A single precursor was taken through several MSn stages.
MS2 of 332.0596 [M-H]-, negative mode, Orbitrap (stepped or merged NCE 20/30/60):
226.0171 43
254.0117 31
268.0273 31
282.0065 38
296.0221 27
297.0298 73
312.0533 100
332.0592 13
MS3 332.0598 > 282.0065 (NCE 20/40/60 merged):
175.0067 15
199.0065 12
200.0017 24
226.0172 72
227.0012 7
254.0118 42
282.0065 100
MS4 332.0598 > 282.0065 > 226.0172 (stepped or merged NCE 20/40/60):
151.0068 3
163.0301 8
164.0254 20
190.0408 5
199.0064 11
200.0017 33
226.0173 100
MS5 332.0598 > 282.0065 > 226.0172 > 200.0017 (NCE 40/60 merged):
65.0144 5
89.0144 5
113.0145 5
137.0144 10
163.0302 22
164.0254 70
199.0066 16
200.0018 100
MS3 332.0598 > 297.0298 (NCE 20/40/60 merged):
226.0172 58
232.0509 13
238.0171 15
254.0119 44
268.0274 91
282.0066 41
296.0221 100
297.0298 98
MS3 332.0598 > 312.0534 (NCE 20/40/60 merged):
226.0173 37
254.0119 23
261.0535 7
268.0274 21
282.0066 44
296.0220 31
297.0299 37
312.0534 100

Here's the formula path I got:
C16H12ClFN3O2- -(C2H7F)-> C14H5ClN3O2- -(C2O2)-> C12H5ClN3- -(C2H2)-> C10H3ClN3-
C16H12ClFN3O2- -(CH4F)-> C15H8ClN3O2-
C16H12ClFN3O2- -(FH)-> C16H11ClN3O2-
{"formula": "C16H13ClFN3O2", "smiles": "COc1cc2ncnc(Nc3ccc(Cl)cc3F)c2cc1OC"}
